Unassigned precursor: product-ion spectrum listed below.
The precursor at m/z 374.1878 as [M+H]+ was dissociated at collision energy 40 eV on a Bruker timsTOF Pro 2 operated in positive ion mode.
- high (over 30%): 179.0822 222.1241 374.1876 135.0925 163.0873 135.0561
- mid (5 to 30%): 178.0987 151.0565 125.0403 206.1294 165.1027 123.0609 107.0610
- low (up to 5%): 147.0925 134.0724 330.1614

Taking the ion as [M+H]+, the neutral mass is 374.1878 - 1.0073 = 373.1805 Da.
Elemental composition C20H24FN3O3 (+0.9 ppm, RDBE 10), picked from 70 formulas within 10 ppm.
Major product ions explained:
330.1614 C18H21FN3O2+, loss of C2H4O
222.1241 C11H16N3O2+, loss of C9H9FO
165.1027 C9H13N2O+, loss of C11H12FNO2
151.0565 C9H8FO+, loss of C11H17N3O2
125.0403 C7H6FO+, loss of C13H19N3O2
123.0609 C8H8F+, loss of C12H17N3O3
Assign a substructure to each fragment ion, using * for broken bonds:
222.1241 *N(*)C(=O)c1c2c(nn1CC)C(C)OC(C)C2
151.0565 *CCOc1ccc(F)cc1C*
Answer: C20H24FN3O3, CCn1nc2c(c1C(=O)N1CCOc3ccc(F)cc3C1)CC(C)OC2C
Stereochemistry: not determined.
